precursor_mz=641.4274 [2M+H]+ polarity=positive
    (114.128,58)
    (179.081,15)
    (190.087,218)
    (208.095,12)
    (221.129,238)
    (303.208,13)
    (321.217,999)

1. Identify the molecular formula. C18H28N2O3
2. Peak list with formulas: 321.217 C18H29N2O3+, 221.129 C12H17N2O2+, 190.087 C11H12NO2+, 114.128 C7H16N+
3. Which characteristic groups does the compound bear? amide, alcohol, benzene ring
4. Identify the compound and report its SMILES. CC(C)NC(=O)c1ccc(C(=O)N(C)C(CO)C(C)(C)C)cc1
5. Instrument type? Bruker timsTOF Pro 2
6. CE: 20/40/60 eV combined
7. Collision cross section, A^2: 261.4
